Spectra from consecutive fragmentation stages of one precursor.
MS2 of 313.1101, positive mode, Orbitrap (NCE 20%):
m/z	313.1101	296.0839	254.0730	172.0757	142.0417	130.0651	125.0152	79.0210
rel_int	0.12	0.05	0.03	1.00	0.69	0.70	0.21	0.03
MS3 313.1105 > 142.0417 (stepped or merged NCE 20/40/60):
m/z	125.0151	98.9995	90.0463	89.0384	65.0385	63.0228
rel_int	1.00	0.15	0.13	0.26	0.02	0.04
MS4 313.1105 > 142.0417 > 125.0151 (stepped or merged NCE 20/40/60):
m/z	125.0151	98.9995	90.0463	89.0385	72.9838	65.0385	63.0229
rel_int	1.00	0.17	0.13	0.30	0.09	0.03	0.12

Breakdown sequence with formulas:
C18H18ClN2O+ -(C11H9NO)-> C7H9ClN+ -(H3N)-> C7H6Cl+
{"adduct": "[M+H]+", "formula": "C18H17ClN2O", "name": "N-[(3-CHLOROPHENYL)METHYL]-3-(1H-INDOL-6-YL)PROPANAMIDE", "smiles": "O=C(CCc1ccc2cc[nH]c2c1)NCc1cccc(Cl)c1"}
